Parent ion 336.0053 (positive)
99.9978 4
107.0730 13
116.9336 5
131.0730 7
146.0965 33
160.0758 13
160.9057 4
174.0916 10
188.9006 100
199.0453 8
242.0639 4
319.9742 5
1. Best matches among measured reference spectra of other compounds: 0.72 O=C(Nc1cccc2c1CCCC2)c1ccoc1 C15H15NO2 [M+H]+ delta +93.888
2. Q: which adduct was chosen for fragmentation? [M+H]+
3. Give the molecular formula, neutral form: C15H14BrNOS
4. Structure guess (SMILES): CN(C)c1ccc(C=CC(=O)c2ccc(Br)s2)cc1
5. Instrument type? Orbitrap ID-X
6. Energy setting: 60% (normalized)
